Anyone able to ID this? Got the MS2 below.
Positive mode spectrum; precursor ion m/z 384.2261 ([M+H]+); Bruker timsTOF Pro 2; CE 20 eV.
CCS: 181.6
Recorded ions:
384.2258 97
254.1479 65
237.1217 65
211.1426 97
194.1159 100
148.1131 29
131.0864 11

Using [M+H]+, the arithmetic 384.2261 - 1.0073 gives 383.2188 Da for M.
Mass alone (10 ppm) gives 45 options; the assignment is C20H28F3N3O, error +1.0 ppm, RDBE 7.
Diagnostic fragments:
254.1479 C10H19F3N3O+, loss of C10H10
237.1217 C10H16F3N2O+, loss of C10H13N
211.1426 C9H18F3N2+, loss of C11H11NO
194.1159 C9H15F3N+, loss of C11H14N2O
Fragment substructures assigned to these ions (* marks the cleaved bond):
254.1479 *NC(=O)NCCC1CCN(CC(F)(F)F)CC1
237.1217 *C(=O)NCCC1CCN(CC(F)(F)F)CC1
211.1426 *NCCC1CCN(CC(F)(F)F)CC1
194.1159 *CCC1CCN(CC(F)(F)F)CC1
Correct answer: CC1(NC(=O)NCCC2CCN(CC(F)(F)F)CC2)Cc2ccccc2C1 with formula C20H28F3N3O
